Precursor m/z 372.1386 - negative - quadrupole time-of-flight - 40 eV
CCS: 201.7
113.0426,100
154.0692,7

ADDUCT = [M-H]-
NEUTRAL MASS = 373.1460
CANDIDATE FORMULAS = C19H23N3O3S (-0.4 ppm), C18H25ClFNO4 (+0.7 ppm), C17H28NO4PS (-4.8 ppm), C19H23F4NS (-7.7 ppm); 84 CHNOPSFCl formulas within 10 ppm
FORMULA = C19H23N3O3S
FRAGMENTS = 154.0692 C8H12NS-
SMILES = Cc1nc(CC(C)C)c(C(=O)NCc2ccc(N3CCOC3=O)cc2)s1
NAME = 2-methyl-4-(2-methylpropyl)-N-{[4-(2-oxo-1,3-oxazolidin-3-yl)phenyl]methyl}-1,3-thiazole-5-carboxamide
